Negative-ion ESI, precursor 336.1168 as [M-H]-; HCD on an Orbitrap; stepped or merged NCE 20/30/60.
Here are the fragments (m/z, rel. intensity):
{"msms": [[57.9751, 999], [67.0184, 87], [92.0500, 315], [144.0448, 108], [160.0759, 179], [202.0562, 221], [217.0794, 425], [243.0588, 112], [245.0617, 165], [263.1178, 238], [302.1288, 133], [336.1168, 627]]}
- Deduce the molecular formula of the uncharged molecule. C19H19N3OS
- Formula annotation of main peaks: 263.1178 C17H15N2O-, 217.0794 C12H13N2S-, 202.0562 C11H10N2S-, 92.0500 C6H6N-, 57.9751 CNS-
- Predicted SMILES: CC1=C(C(=O)Nc2ccccc2)C(c2ccccc2)NC(=S)N1C
